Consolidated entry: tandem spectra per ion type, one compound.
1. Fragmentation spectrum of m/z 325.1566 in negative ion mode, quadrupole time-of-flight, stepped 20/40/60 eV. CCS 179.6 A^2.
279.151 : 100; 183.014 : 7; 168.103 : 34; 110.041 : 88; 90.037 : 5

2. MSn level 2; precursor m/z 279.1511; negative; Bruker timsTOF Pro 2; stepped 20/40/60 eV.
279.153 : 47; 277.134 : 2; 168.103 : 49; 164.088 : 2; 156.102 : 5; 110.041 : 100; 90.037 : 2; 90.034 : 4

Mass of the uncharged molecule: 280.1584 from 325.1566 as [M+HCOO]-; 280.1584 from 279.1511 as [M-H]-.
Q: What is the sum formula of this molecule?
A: C15H21FN2O2
Q: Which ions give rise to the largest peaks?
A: from the [M-H]- precursor, 168.103 C9H14NO2-; 156.102 C8H14NO2-; 110.041 C6H5FN-; 90.034 C6H4N-
Q: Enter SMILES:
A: CC(C)(CO)NC(=O)C1CCN(c2ccccc2F)C1
